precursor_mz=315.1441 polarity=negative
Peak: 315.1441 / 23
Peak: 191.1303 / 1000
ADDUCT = [M-H]-
CANDIDATE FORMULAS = C14H19F3N4O (+0.9 ppm), C16H23ClF2N2 (-1.3 ppm), C16H25FO3S (+1.7 ppm), C12H24N6S2 (+3.1 ppm); 20 CHNOPSFCl formulas within 5 ppm
FORMULA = C14H19F3N4O
FRAGMENTS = 191.1303 C10H15N4-
SMILES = O=C(CCC(F)(F)F)N1CCCC(c2n[nH]c(C3CC3)n2)C1
INSTRUMENT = Orbitrap ID-X
COLLISION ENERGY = NCE 30%
